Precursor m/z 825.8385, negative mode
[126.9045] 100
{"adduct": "[M+Cl]-", "formula": "C18H24I3N3O8", "precursor_ion": "C18H24ClI3N3O8-", "class": "Benzene and substituted derivatives / Benzoic acids and derivatives", "name": "ioxilan", "smiles": "CC(=O)N(CC(O)CO)c1c(I)c(C(=O)NCCO)c(I)c(C(=O)NCC(O)CO)c1I", "instrument": "Orbitrap ID-X, MSn scans merged into one pseudo-MS2", "collision_energy": "stepped or merged NCE 20/30/40/60"}
